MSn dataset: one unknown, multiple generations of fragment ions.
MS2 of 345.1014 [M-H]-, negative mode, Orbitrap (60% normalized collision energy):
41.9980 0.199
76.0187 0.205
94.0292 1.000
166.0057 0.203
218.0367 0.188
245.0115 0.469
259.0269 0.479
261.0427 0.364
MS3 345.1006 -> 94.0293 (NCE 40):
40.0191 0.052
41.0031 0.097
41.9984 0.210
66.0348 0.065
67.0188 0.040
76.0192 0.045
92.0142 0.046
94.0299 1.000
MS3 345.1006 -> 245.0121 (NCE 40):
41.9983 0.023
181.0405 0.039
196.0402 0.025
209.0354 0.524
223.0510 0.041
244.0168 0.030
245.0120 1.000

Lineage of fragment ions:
C18H18ClN2O3- -(C13H14ClNO2)-> C5H4NO-
C18H18ClN2O3- -(C6H12O)-> C12H6ClN2O2-
- MolecularFormula: C18H19ClN2O3
- Can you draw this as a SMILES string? Cc1ccc(Cl)cc1NC(=O)c1ccc(OC2CCOCC2)nc1
- Library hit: N-(5-chloro-2-methylphenyl)-6-(oxan-4-yloxy)pyridine-3-carboxamide
